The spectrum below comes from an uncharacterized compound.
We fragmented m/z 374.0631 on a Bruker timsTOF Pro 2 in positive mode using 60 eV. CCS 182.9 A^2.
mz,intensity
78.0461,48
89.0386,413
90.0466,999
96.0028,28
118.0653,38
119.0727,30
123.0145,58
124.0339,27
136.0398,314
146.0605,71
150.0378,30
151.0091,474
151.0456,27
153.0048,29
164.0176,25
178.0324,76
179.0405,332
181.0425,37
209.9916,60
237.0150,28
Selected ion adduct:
[M+H]+
What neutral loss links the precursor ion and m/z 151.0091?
C10H11N2O2S
Chemical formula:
C17H15N3O3S2
Double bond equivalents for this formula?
12
Structural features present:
nitro; thioether; benzene ring; thiophene; pyrimidine
Structure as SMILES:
O=c1[nH]c(SCc2cccc([N+](=O)[O-])c2)nc2sc3c(c12)CCCC3
Name:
5-{[(3-nitrophenyl)methyl]sulfanyl}-8-thia-4,6-diazatricyclo[7.4.0.0,2,7]trideca-1(9),2(7),5-trien-3-one
